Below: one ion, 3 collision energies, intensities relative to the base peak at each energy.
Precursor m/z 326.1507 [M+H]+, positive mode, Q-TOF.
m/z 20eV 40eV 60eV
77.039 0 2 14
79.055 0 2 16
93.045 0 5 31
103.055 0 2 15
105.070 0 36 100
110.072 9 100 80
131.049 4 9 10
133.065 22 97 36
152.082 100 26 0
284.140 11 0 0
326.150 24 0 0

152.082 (C7H10N3O+) dominates at low energy and 105.070 (C8H9+) at high energy.
Formula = C18H19N3O3
Smiles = CC(=O)Nc1cccnc1NC(=O)CC1CCOc2ccccc21
